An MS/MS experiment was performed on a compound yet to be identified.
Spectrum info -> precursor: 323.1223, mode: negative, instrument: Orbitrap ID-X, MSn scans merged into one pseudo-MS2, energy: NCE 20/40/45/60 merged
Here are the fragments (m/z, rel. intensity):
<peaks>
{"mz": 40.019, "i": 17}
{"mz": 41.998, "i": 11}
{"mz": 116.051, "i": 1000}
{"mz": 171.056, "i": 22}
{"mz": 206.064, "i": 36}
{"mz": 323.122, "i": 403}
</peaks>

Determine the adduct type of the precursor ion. [M-H]-. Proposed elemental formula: C19H20N2OS. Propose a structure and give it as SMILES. O=C(NCC1(c2ccsc2)CCCC1)c1cc2ccccc2[nH]1.
